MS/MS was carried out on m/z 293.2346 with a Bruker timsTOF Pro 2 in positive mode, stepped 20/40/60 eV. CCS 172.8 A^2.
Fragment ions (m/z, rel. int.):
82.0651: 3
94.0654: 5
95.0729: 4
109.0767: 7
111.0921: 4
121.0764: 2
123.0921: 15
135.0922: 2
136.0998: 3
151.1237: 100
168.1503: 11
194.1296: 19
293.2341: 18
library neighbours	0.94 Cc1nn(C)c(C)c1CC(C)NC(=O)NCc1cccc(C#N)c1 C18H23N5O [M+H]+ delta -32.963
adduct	[M+H]+
formula	C16H28N4O
precursor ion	C16H29N4O+
groups	urea; pyrazole
smiles	Cc1nn(C)c(C)c1CC(C)NC(=O)NC1CCCC1C
name	1-(2-methylcyclopentyl)-3-[1-(1,3,5-trimethyl-1H-pyrazol-4-yl)propan-2-yl]urea
